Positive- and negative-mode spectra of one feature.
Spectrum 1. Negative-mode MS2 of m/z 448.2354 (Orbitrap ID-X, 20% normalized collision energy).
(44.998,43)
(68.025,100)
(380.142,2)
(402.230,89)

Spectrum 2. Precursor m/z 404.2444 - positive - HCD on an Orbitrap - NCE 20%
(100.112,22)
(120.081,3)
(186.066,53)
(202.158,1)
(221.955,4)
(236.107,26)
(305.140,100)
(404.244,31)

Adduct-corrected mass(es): 403.2372 from 448.2354 as [M+HCOO]-; 403.2371 from 404.2444 as [M+H]+.
Molecular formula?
C24H29N5O
Fragmentation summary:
from the [M+HCOO]- precursor, 402.230 C24H28N5O-; 68.025 C2H2N3-
Structure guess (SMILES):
CC1CCN(C(CNC(=O)c2ccccc2Cn2cncn2)c2ccccc2)CC1
